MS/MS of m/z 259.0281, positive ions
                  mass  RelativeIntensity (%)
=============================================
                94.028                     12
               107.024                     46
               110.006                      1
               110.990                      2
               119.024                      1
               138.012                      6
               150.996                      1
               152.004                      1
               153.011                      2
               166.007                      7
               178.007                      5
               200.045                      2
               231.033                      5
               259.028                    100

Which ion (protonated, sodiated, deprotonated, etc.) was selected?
[M+H]+
Monoisotopic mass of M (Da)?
258.0211
Formulas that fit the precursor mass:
C7H11FO7S (-0.5 ppm), C9H8FN2O4P (+1.0 ppm), C11H6N4O2S (-1.3 ppm), C6H9F2N2O5P (-3.5 ppm); 18 CHNOPSFCl formulas within 5 ppm
Formula:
C11H6N4O2S
PRECURSOR_FORMULA:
C11H7N4O2S+
Note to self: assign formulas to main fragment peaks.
231.033 C10H7N4OS+
Functional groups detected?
furan
Top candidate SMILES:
c1coc(-c2nn3c(-c4ccco4)nnc3s2)c1
Instrument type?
Orbitrap ID-X
Collision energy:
20% (normalized)
